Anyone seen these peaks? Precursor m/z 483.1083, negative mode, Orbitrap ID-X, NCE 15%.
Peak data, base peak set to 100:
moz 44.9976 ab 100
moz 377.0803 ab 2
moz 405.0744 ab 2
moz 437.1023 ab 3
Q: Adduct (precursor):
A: [M+HCOO]-
Q: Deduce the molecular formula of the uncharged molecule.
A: C22H19ClN4O4
Q: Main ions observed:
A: 437.1023 C22H18ClN4O4-
Q: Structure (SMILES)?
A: COc1cc(CNc2cccc(-c3nc4ncccc4o3)c2)cc(Cl)c1OCC(N)=O
